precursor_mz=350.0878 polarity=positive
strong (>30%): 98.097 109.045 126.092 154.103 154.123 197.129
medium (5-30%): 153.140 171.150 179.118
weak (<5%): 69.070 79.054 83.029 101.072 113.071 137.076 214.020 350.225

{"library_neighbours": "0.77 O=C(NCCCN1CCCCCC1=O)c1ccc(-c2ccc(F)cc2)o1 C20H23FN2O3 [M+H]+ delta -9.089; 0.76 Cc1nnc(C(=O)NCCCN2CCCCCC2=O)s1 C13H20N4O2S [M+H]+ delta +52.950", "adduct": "[M+H]+", "formula": "C14H17F2NO5S", "fragments": "69.070 C5H9+", "smiles": "C1(C)(NS(=O)(=O)c2cc(COC)cc(C(=O)O)c2)CC(F)(F)C1", "instrument": "Bruker timsTOF Pro 2", "collision_energy": "20/40/60 eV combined", "ccs": "188.3"}
